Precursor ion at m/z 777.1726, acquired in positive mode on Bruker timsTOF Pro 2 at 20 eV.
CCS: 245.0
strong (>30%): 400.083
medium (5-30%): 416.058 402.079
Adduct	[2M+Na]+
Neutral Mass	377.0933
Formula	C18H19NO6S
Fragments	400.083 C18H19NNaO6S+
